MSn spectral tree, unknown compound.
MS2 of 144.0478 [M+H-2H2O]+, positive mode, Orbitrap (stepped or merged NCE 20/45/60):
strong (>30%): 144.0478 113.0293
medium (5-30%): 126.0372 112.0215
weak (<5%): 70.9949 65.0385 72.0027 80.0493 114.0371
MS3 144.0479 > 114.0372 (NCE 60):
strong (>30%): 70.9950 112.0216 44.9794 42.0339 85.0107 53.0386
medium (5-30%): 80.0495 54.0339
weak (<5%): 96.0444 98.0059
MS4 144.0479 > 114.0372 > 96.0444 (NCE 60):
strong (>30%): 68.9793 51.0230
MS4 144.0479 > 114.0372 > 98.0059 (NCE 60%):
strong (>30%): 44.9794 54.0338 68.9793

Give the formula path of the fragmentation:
C6H10NOS+ -(CH2O)-> C5H8NS+ -(CH4)-> C4H4NS+
Formula	C6H13NO3S
Class	Organic acids and derivatives > Carboxylic acids and derivatives > Amino acids, peptides, and analogues
Smiles	O=C(O)C(N)CSCCCO
Name	Fudosteine
